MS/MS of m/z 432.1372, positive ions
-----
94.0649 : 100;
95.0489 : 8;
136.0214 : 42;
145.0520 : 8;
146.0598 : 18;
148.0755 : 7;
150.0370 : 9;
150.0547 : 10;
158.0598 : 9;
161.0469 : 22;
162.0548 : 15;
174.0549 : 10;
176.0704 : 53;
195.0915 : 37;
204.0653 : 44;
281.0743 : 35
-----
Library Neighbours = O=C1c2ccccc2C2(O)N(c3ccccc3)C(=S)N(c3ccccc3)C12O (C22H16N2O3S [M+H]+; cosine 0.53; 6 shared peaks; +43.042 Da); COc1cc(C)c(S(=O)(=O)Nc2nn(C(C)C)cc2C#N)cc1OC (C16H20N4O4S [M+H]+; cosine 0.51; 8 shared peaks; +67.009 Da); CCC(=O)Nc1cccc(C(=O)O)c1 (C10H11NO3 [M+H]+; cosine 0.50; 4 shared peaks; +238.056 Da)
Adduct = [M+H]+
Candidate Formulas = C24H21N3O3S (-1.0 ppm), C20H24ClF2NO5 (-2.7 ppm), C14H22N7O7P (-4.4 ppm); 111 CHNOPSFCl formulas within 5 ppm
Formula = C24H21N3O3S
Fragments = 281.0743 C16H13N2OS+; 204.0653 C11H10NO3+; 195.0915 C13H11N2+; 176.0704 C10H10NO2+; 161.0469 C9H7NO2+; 146.0598 C9H8NO+; 136.0214 C7H6NS+; 94.0649 C6H8N+
Smiles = C(C(=O)Nc1ccccc1OC)C1SC(=Nc2ccccc2)N(c2ccccc2)C1=O
Instrument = Orbitrap ID-X
Collision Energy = 60% (normalized)
